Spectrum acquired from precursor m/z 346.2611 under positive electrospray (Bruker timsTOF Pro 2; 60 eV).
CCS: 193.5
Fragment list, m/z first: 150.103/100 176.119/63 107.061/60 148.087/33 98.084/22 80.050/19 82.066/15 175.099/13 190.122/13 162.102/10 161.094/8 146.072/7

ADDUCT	[M+H]+
FORMULA	C19H31N5O
SMILES	Cc1cnc(C)c(N2CCN(CC(=O)N3CC(C)CC(C)C3)CC2)n1
